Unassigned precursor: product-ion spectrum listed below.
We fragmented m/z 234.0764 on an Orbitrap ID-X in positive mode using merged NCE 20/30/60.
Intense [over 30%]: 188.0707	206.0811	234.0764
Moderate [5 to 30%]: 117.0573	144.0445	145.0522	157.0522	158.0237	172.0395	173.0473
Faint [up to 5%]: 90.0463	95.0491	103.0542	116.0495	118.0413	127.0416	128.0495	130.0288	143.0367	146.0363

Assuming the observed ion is [M+H]+, M is 234.0764 - 1.0073 = 233.0691 Da.
My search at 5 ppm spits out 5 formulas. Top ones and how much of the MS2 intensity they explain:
C12H11NO4 +1.4 ppm, 100%
C10H13F2NOS +2.3 ppm, 57%
C9H12FNO5 -3.5 ppm, 2%
C13H7N5 -4.4 ppm, 9%
m/z 188.0707 fits C12H11NO4 (as C11H10NO2+) and rules out C10H13F2NOS.
In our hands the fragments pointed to C12H11NO4: +1.4 ppm, RDBE 8.
Product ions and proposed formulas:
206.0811 C11H12NO3+, loss of carbon monoxide (CO)
188.0707 C11H10NO2+, loss of formic acid (or H2O + CO) (CH2O2)
173.0473 C10H7NO2+, loss of C2H5O2
157.0522 C10H7NO+, loss of C2H5O3
145.0522 C9H7NO+, loss of C3H5O3
Suggested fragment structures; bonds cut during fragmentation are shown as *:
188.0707 *c1ccc2cc(OC)c(OC)cc2n1
Best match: COc1cc2ccc(C(=O)O)nc2cc1OC [C12H11NO4]
